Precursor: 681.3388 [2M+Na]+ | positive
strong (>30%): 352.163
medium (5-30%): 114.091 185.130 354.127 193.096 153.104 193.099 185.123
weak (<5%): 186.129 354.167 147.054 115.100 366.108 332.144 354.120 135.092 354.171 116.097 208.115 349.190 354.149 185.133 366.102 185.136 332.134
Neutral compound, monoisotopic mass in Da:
329.1739
Elemental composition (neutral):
C18H23N3O3
What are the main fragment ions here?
352.163 C18H23N3NaO3+; 193.096 C10H13N2O2+; 114.091 C6H12NO+
Substructure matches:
amide; methoxy; tertiary amine; benzene ring; pyrrolidine
Report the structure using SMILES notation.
CNC(=O)C1(COC)CCCN1Cc1cc(-c2ccccc2)on1
Which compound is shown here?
2-(methoxymethyl)-N-methyl-1-[(5-phenyl-1,2-oxazol-3-yl)methyl]pyrrolidine-2-carboxamide
MS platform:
Bruker timsTOF Pro 2
Which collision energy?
20/40/60 eV combined
Collision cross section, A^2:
260.7
